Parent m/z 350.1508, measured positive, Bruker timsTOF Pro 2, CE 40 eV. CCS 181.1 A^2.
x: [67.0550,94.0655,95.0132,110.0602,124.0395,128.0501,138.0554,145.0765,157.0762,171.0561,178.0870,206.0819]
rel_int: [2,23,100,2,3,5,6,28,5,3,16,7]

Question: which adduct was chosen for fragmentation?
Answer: [M+H]+
Question: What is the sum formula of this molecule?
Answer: C20H19N3O3
Question: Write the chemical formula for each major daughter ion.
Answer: 206.0819 C11H12NO3+; 178.0870 C10H12NO2+; 157.0762 C10H9N2+; 145.0765 C9H9N2+; 138.0554 C7H8NO2+; 128.0501 C9H6N+; 95.0132 C5H3O2+; 94.0655 C6H8N+
Question: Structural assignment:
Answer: O=C(Nc1ccc2ccccc2n1)C1CCCN(C(=O)c2ccco2)C1
